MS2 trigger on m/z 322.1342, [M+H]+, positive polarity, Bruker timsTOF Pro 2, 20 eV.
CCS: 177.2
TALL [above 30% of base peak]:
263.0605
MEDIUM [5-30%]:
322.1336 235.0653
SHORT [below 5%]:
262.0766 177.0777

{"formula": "C14H19N5O2S", "smiles": "C(C)(C)NC(=O)C(C)Sc1nncn1-c1ccc(OC)nc1", "name": "2-{[4-(6-methoxypyridin-3-yl)-4H-1,2,4-triazol-3-yl]sulfanyl}-N-(propan-2-yl)propanamide"}
